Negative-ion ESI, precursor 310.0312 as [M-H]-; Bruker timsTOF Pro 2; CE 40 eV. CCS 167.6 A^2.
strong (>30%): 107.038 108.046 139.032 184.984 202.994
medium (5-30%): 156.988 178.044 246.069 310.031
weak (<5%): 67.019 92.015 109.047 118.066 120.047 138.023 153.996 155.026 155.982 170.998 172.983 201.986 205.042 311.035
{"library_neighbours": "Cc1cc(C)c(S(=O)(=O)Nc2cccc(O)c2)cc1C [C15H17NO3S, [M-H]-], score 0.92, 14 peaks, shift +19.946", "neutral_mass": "311.0383", "candidate_formulas": "C14H14ClNO3S (+0.6 ppm), C9H9ClF3N5O2 (-3.9 ppm), C15H6F5NO (+4.9 ppm); 73 CHNOPSFCl formulas within 10 ppm", "formula": "C14H14ClNO3S", "fragments": "202.994 C8H8ClO2S-; 108.046 C6H6NO-; 107.038 C6H5NO-", "groups": "phenol, aniline nitrogen, sulfonamide, benzene ring, aryl chloride", "smiles": "S(=O)(=O)(Nc1cccc(O)c1)c1cc(C)c(Cl)cc1C", "name": "4-chloro-N-(3-hydroxyphenyl)-2,5-dimethylbenzene-1-sulfonamide"}
